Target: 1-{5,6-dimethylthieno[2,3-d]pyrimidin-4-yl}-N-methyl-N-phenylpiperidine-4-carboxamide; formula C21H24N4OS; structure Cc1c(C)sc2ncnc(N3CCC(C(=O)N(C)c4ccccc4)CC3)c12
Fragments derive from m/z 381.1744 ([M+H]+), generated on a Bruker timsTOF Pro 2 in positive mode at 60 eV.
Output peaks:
{"ms2": [[192.0601,1.00],[163.0338,0.72],[106.0662,0.32],[218.0749,0.18],[134.0610,0.18],[194.0589,0.07],[180.0593,0.07],[232.0907,0.07]]}
